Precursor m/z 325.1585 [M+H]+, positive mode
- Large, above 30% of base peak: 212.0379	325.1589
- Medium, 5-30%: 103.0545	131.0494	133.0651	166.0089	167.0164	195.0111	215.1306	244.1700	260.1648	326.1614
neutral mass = 324.1508
candidate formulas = C16H24N2O3S (+1.4 ppm), C15H26ClFO4 (+2.6 ppm), C14H29O4PS (-3.7 ppm), C9H21FN8O2S (+6.2 ppm), C13H26Cl2N4O (+8.8 ppm); 40 CHNOPSFCl formulas within 10 ppm
formula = C16H24N2O3S
smiles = CCC1CCCCN1C(=O)c1cc(S(N)(=O)=O)c(C)cc1C
name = 5-(2-ethylpiperidine-1-carbonyl)-2,4-dimethylbenzene-1-sulfonamide
instrument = Bruker timsTOF Pro 2
collision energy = stepped 20/40/60 eV
ccs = 177.5
